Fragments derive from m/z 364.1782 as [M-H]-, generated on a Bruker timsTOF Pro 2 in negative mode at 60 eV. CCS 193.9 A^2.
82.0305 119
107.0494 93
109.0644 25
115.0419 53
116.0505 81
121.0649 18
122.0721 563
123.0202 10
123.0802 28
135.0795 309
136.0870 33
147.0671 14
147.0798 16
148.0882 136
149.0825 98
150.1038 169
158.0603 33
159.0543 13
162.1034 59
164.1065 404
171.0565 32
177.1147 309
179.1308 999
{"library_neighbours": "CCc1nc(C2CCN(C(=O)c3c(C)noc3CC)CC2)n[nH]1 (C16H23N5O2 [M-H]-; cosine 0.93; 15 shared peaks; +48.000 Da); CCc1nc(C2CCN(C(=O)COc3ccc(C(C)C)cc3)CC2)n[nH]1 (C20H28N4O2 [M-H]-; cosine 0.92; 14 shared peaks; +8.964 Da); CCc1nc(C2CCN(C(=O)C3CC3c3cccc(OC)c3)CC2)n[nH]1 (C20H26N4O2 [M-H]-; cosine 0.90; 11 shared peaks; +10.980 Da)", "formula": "C20H23N5O2", "fragments": "179.1308 C9H15N4-; 177.1147 C9H13N4-; 150.1038 C8H12N3-; 148.0882 C8H10N3-; 122.0721 C6H8N3-", "name": "4-(5-ethyl-1H-1,2,4-triazol-3-yl)-1-(5-methyl-3-phenyl-1,2-oxazole-4-carbonyl)piperidine", "smiles": "[nH]1nc(C2CCN(C(=O)c3c(-c4ccccc4)noc3C)CC2)nc1CC"}
